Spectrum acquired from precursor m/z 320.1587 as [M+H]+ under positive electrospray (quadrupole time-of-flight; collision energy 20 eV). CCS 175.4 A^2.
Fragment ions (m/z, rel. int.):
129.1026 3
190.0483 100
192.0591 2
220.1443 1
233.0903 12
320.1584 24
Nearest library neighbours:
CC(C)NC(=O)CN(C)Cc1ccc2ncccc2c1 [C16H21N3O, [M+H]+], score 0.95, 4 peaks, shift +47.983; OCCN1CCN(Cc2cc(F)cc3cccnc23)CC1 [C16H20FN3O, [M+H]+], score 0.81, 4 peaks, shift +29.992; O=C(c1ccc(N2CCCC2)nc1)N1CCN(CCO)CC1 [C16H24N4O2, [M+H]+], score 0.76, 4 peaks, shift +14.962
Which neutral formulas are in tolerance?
C15H24F2NO2P (+0.5 ppm), C14H20F3N3O2 (+2.1 ppm), C16H27ClFNS (-7.1 ppm), C9H21N9O2S (-7.7 ppm), C14H26ClN3OS (+9.1 ppm); 32 CHNOPSFCl formulas within 10 ppm
Give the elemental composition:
C14H20F3N3O2
Main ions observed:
233.0903 C10H12F3N2O+, 190.0483 C8H7F3NO+
Annotation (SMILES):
CC(C)NC(=O)CN(C)Cc1ccc(OCC(F)(F)F)nc1
